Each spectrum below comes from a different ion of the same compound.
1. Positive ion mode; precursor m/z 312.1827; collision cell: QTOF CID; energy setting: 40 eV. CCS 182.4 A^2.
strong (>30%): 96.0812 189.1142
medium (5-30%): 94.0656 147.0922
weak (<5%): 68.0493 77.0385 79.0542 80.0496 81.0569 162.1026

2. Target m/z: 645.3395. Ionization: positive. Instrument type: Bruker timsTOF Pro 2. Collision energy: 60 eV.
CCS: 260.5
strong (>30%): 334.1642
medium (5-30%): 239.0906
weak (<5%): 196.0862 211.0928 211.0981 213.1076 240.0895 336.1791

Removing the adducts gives 311.1754 from 312.1827 as [M+H]+, 311.1751 from 645.3395 as [2M+Na]+.
{"formula": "C17H21N5O", "fragments": "from the [2M+Na]+ precursor, 334.1642 C17H21N5NaO+; 239.0906 C11H12N4NaO+", "smiles": "c1cc(-c2noc(C34CCC3CNC4)n2)ncc1N1CCCC1", "name": "rac-(1R,5R)-1-{3-[5-(pyrrolidin-1-yl)pyridin-2-yl]-1,2,4-oxadiazol-5-yl}-3-azabicyclo[3.2.0]heptane"}
